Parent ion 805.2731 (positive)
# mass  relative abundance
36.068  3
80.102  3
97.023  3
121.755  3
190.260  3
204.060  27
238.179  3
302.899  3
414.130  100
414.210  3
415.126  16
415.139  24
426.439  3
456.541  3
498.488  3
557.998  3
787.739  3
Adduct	[2M+Na]+
Formula	C23H21NO5
Precursor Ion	C46H42N2NaO10+
Fragments	414.130 C23H21NNaO5+
Instrument	Bruker timsTOF Pro 2
Collision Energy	60 eV
Ccs	277.3
